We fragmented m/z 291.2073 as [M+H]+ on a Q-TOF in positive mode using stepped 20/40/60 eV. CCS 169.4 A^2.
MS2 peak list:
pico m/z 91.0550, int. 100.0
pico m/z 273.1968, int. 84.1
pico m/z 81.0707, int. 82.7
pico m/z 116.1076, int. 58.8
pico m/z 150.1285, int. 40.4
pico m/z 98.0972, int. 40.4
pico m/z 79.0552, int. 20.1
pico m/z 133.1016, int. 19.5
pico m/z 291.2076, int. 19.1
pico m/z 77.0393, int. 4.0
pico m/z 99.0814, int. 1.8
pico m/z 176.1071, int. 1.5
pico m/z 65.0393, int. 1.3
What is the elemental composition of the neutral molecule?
C17H26N2O2
Structural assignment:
CCC(CNC(=O)NCC1CCC(O)C1)c1ccccc1
Any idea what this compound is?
3-[(3-hydroxycyclopentyl)methyl]-1-(2-phenylbutyl)urea
